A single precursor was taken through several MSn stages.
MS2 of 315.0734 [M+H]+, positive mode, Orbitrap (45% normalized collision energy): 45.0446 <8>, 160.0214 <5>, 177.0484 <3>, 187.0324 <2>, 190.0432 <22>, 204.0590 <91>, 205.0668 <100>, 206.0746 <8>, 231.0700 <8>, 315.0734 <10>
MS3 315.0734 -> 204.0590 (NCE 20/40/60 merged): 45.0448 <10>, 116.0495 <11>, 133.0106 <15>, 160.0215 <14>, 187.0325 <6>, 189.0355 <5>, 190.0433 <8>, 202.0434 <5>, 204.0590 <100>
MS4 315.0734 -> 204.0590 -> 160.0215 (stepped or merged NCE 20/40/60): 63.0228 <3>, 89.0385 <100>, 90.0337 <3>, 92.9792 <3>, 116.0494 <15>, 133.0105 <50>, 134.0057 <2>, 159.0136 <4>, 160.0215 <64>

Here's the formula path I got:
C15H15N4S2+ -(C5H5NS)-> C10H10N3S+ -(CH4N2)-> C9H6NS+
{"formula": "C15H14N4S2", "smiles": "C(=NNc1ncnc2sc3c(c12)CCCC3)c1cccs1", "name": "2-thiophenecarbaldehyde 5,6,7,8-tetrahydro[1]benzothieno[2,3-d]pyrimidin-4-ylhydrazone"}
